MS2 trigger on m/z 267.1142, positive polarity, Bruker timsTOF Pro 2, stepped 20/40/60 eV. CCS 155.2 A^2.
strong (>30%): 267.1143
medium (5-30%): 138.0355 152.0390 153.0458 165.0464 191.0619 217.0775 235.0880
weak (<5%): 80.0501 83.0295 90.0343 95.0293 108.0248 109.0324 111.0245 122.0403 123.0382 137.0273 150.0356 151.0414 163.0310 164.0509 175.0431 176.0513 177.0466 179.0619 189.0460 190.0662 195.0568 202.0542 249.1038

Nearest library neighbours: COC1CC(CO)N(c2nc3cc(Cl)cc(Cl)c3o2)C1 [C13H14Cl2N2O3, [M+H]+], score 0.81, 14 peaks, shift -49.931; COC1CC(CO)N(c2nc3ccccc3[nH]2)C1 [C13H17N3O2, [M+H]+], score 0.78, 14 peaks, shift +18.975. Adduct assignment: [M+H]+. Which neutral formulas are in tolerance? C13H15FN2O3 (+1.0 ppm), C11H20FO4P (-5.3 ppm), C13H18ClF3 (+7.6 ppm); 21 CHNOPSFCl formulas within 10 ppm. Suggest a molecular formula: C13H15FN2O3. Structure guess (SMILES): COCC1CC(O)CN1c1nc2c(F)cccc2o1.
